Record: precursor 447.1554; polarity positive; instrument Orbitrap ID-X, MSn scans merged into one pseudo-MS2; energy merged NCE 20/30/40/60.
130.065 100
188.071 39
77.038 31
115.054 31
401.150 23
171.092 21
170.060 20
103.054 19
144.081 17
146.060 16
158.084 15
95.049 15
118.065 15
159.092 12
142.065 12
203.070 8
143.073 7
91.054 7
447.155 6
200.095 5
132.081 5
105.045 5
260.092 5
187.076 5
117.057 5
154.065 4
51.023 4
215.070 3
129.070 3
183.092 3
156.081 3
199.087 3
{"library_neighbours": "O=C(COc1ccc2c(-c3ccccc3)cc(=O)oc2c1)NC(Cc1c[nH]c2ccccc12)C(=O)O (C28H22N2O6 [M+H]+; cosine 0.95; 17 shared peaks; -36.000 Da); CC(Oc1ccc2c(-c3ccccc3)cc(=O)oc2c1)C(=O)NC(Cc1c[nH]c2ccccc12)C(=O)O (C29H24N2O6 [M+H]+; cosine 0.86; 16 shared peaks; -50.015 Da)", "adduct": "[M+H]+", "neutral_mass": "446.1478", "formula": "C25H22N2O6", "fragments": "188.071 C11H10NO2+; 130.065 C9H8N+; 77.038 C6H5+", "class": "Amino acids, peptides, and analogues", "smiles": "O=C(COc1ccc2c3c(c(=O)oc2c1)CCC3)NC(Cc1c[nH]c2ccccc12)C(=O)O"}
